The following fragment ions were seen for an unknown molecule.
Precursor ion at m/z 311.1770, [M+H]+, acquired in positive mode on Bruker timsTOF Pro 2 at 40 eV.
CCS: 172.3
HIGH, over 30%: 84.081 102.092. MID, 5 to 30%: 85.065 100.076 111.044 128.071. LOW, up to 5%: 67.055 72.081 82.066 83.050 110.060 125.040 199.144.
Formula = C16H23FN2O3
Rdbe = 6
Groups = alcohol, urea, benzene ring, pyrrolidine, aryl fluoride
Smiles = CCC(CNC(=O)N1CCCC1CO)Oc1ccccc1F
